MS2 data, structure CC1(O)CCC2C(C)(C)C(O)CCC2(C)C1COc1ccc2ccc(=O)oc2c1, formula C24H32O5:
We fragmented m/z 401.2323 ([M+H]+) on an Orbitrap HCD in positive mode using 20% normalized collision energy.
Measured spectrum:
m/z (Th): 81.0698 95.0855 107.0855 109.1012 119.0855 121.1013 133.1012 135.1169 147.1169 161.1326 163.0390 163.1482 175.1482 203.1795 215.0702 221.1898 255.1017 269.1172 365.2106 401.2323
Relative: 4 14 5 21 8 3 12 7 15 9 48 6 5 100 4 5 4 5 23 14
ann: [C6H9+] [C7H11+] [C8H11+] [C8H13+] [C9H11+] [C9H13+] [C10H13+] [C10H15+] [C11H15+] [C12H17+] [C9H7O3+] [C12H19+] [C13H19+] [C15H23+] [C13H11O3+] [C15H25O+] [C16H15O3+] [C17H17O3+] [C24H29O3+] [C24H33O5+]
